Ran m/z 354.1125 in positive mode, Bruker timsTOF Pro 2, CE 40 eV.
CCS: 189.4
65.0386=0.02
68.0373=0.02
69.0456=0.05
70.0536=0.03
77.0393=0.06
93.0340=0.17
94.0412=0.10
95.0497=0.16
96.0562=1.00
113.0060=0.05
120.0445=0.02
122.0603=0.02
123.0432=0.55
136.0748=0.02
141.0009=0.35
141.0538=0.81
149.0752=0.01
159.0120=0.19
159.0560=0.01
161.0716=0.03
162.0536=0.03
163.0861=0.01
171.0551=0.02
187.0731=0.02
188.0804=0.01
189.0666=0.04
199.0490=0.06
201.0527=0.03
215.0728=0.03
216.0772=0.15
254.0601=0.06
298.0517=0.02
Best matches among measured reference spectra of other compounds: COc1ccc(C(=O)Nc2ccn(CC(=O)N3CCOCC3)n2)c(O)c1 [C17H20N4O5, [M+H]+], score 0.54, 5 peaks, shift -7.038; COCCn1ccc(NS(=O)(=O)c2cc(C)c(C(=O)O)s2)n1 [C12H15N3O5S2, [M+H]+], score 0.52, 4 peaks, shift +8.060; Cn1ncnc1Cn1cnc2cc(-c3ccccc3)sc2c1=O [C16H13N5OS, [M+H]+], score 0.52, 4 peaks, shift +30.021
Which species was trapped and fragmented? [M+H]+
Which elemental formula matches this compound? C15H19N3O5S
Major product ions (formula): 159.0120 C6H7O3S+, 141.0009 C6H5O2S+, 96.0562 C4H6N3+, 95.0497 C6H7O+, 93.0340 C6H5O+
Canonical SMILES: CCC(C)Oc1cccc(S(=O)(=O)Nc2cnn(C)c2C(=O)O)c1
Compound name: 4-[3-(butan-2-yloxy)benzenesulfonamido]-1-methyl-1H-pyrazole-5-carboxylic acid
